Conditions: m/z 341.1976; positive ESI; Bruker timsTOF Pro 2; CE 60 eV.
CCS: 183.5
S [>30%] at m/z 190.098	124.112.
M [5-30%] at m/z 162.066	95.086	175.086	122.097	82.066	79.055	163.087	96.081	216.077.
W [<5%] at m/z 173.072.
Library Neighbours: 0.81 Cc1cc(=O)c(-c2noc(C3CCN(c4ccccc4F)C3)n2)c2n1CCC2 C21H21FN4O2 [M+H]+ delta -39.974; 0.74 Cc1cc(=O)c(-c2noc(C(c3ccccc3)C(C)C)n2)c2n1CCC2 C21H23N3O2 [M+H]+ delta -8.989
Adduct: [M+H]+
Neutral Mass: 340.1899
Formula: C19H24N4O2
Precursor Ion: C19H25N4O2+
Groups: secondary amine, pyridine, pyrrolidine
Name: rac-8-{5-[(3aR,7aS)-octahydro-1H-indol-3a-yl]-1,2,4-oxadiazol-3-yl}-5-methyl-1,2,3,7-tetrahydroindolizin-7-one
Smiles: C1CCc2c(-c3noc(C45CCCCC4NCC5)n3)c(=O)cc(C)n21
